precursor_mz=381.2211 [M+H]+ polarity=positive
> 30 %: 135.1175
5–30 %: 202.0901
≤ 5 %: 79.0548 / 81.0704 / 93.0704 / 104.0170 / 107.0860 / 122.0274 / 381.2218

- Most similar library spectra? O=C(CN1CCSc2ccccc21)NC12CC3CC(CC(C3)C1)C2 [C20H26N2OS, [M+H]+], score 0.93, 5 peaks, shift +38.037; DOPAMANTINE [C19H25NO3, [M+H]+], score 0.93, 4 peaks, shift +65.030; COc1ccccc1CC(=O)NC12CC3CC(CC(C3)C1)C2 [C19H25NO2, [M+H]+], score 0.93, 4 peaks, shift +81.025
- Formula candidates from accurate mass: C18H26F2N6O (+0.5 ppm), C13H32N8OS2 (-0.6 ppm), C20H32N2O3S (+1.2 ppm), C22H33ClO3 (+5.3 ppm); 50 CHNOPSFCl formulas within 10 ppm
- Which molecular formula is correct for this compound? C20H32N2O3S
- Fragment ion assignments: 202.0901 C9H16NO2S+, 135.1175 C10H15+, 122.0274 C3H8NO2S+, 107.0860 C8H11+, 93.0704 C7H9+
- Structure, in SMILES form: O=C(CN1CCS(=O)(=O)CC1C1CCC1)NC1C2CC3CC(C2)CC1C3
- Which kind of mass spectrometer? Bruker timsTOF Pro 2
- Energy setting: 40 eV
- Collision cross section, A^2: 200.6
